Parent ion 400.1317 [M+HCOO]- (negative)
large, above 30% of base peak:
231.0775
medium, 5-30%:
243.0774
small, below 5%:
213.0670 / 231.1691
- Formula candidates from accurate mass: C19H18FN3O3 (+0.8 ppm), C16H25ClF3NS (-3.8 ppm), C16H28Cl2FNS (+8.8 ppm); 71 CHNOPSFCl formulas within 10 ppm
- From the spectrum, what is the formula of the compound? C19H18FN3O3
- Write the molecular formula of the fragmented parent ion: C20H19FN3O5-
- In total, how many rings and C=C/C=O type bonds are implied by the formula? 12
- Tentative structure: NC(=O)c1cccc(CNC(=O)C2CC(=O)N(c3ccccc3F)C2)c1
- Instrument: Bruker timsTOF Pro 2
- Energy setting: stepped 20/40/60 eV
- Collision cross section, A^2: 193.8
